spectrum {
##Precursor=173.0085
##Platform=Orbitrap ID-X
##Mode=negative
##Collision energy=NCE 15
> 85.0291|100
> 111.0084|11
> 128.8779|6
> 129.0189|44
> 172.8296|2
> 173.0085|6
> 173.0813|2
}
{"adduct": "[M-H]-", "neutral_mass": "174.0164", "candidate_formulas": "C4H8F2O3S (-2.6 ppm), C5HF3N4 (+2.6 ppm), C6H6O6 (-3.8 ppm), C7H7FO2S (+4.0 ppm)", "formula": "C6H6O6", "class": "Organic acids and derivatives > Carboxylic acids and derivatives > Tricarboxylic acids and derivatives", "np_class": "Fatty acids > Fatty Acids and Conjugates > Dicarboxylic acids", "smiles": "O=C(O)C=C(CC(=O)O)C(=O)O", "reported_from": "Oryza sativa, Homo sapiens and others"}
